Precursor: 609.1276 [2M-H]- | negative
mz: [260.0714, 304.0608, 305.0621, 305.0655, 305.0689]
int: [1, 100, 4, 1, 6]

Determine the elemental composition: C13H11F4NO3
Report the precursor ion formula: C26H21F8N2O6-
Which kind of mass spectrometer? Bruker timsTOF Pro 2
Collision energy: 20 eV
CCS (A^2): 221.9
